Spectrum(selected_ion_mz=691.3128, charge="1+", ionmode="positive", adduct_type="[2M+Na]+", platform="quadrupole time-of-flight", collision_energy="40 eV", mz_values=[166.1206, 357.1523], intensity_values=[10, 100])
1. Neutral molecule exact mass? 334.1617
2. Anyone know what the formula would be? C14H21F3N4O2
3. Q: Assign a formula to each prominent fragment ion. 166.1206 C8H17NNaO+
4. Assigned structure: O=C(Nc1ccn(CC(F)(F)F)n1)N(CCO)C1CCCCC1
